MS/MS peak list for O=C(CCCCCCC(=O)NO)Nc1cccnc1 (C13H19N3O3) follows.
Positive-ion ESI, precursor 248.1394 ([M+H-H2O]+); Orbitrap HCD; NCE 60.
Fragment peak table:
55.054 7
68.049 8
95.060 100
96.044 6
159.007 7
